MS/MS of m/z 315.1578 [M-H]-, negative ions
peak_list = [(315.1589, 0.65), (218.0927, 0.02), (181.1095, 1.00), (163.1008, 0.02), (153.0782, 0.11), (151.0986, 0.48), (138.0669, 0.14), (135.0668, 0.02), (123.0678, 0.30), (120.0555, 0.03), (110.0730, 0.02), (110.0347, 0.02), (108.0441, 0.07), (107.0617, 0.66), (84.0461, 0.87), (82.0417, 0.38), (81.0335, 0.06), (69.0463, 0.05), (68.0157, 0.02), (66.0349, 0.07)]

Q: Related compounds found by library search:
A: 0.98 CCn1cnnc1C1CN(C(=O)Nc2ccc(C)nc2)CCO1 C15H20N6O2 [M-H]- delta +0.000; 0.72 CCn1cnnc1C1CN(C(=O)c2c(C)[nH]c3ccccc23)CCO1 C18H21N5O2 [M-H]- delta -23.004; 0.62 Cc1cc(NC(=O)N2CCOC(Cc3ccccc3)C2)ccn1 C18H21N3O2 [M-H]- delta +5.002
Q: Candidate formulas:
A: C17H23F3O2 (+0.2 ppm), C15H20N6O2 (+1.0 ppm), C14H25ClN4O2 (-4.8 ppm), C11H26ClFN4O3 (-8.4 ppm), C12H24N6O2S (-9.7 ppm); 31 CHNOPSFCl formulas within 10 ppm
Q: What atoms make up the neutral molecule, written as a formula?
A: C15H20N6O2
Q: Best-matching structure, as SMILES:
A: c1(C)cncc(NC(=O)N2CCOC(c3nncn3CC)C2)c1
Q: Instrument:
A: Bruker timsTOF Pro 2
Q: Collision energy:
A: stepped 20/40/60 eV
Q: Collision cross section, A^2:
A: 178.3
